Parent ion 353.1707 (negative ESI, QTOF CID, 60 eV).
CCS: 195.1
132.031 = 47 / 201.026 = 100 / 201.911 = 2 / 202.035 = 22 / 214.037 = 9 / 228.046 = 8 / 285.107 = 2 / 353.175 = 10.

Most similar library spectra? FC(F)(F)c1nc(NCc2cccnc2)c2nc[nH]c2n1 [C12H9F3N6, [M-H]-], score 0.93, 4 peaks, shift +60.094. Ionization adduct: [M-H]-. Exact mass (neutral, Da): 354.1780. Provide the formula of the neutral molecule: C16H21F3N6. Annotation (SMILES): FC(F)(F)c1nc(NC2CCN(C3CCCC3)CC2)c2nc[nH]c2n1. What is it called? N-(1-cyclopentylpiperidin-4-yl)-2-(trifluoromethyl)-9H-purin-6-amine.
